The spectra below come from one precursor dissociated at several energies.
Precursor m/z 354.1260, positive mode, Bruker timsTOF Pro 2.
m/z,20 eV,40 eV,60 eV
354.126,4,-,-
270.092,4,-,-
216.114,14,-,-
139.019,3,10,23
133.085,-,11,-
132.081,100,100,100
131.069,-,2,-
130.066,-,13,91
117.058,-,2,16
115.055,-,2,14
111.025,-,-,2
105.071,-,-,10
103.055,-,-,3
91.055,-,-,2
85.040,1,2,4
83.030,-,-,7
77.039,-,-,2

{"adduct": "[M+Na]+", "fragments": "132.081 C9H10N+, 117.058 C8H7N+, 115.055 C9H7+", "formula": "C14H22FN3O3S", "smiles": "CN(C)C(CNS(=O)(=O)N1CCOCC1)c1cccc(F)c1"}
